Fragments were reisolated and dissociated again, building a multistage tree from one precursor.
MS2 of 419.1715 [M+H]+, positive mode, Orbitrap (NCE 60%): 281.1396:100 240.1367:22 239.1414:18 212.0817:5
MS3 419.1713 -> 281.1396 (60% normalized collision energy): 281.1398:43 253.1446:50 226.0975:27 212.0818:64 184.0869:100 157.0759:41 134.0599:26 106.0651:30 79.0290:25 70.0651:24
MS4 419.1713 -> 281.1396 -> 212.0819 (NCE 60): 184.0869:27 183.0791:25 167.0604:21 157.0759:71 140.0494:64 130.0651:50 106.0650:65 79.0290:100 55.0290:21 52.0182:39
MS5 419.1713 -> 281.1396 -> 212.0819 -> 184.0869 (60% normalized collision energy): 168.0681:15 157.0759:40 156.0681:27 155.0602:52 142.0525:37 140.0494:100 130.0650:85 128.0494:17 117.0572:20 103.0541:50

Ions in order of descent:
C23H23N4O4+ -(C7H6O3)-> C16H17N4O+ -(C4H7N)-> C12H10N3O+ -(CO)-> C11H10N3+
{"formula": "C23H22N4O4", "smiles": "c1(OCC(=O)Nc2ccc(-c3ccc(N4CCCC4)nn3)cc2)ccc2c(c1)OCO2"}
